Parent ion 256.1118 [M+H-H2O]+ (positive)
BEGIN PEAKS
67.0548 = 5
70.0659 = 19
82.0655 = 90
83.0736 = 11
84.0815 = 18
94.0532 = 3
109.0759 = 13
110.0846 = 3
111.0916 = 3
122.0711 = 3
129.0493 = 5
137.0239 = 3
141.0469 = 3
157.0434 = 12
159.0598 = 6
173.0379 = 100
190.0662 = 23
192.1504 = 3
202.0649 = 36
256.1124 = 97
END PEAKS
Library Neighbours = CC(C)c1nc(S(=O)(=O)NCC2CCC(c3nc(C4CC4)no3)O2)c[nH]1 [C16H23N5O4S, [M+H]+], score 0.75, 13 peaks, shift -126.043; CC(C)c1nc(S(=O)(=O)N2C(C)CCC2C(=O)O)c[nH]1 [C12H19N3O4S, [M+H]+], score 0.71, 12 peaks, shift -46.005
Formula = C11H19N3O3S
Fragments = 202.0649 C7H12N3O2S+; 173.0379 C6H9N2O2S+; 82.0655 C5H8N+
Smiles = CC(C)c1nc(S(=O)(=O)NCC(O)C2CC2)c[nH]1
Name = N-(2-cyclopropyl-2-hydroxyethyl)-2-(propan-2-yl)-1H-imidazole-4-sulfonamide
Instrument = Bruker timsTOF Pro 2
Collision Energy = 20/40/60 eV combined
Ccs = 163.4
